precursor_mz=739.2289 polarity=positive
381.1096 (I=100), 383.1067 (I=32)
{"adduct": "[2M+Na]+", "formula": "C18H19ClN4O2", "instrument": "Bruker timsTOF Pro 2", "collision_energy": "40 eV", "ccs": "279.4"}
